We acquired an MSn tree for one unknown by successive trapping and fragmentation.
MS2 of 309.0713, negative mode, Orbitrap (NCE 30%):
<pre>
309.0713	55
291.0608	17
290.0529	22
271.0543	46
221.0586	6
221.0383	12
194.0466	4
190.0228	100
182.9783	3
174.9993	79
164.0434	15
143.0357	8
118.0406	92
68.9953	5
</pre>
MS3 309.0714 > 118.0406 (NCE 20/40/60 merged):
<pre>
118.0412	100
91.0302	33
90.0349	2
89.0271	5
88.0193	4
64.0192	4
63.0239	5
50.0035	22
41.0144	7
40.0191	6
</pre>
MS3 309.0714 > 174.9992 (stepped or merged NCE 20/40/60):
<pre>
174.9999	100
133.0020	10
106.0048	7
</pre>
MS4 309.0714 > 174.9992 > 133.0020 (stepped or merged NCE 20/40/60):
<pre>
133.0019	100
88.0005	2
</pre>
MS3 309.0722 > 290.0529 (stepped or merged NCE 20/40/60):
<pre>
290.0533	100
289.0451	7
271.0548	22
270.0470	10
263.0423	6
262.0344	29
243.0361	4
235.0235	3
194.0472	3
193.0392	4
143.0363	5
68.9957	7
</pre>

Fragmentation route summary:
C12H8F3N6O- -(C6H4F3N3O)-> C6H4N3-
C12H8F3N6O- -(H3O)-> C12H5F3N6-
Which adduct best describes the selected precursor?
[M-H]-
Q: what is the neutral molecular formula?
C12H9F3N6O
Give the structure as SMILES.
Cn1cc(NC(=O)c2ccc3nncn3c2)c(C(F)(F)F)n1
